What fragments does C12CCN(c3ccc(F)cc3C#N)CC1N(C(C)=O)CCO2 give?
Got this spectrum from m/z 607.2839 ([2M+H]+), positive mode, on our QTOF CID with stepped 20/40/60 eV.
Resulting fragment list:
114.092 ... 4 <C6H12NO+>
201.082 ... 8 <C12H10FN2+>
262.135 ... 28 <C14H17FN3O+>
304.146 ... 100 <C16H19FN3O2+>
CCS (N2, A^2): 225.3
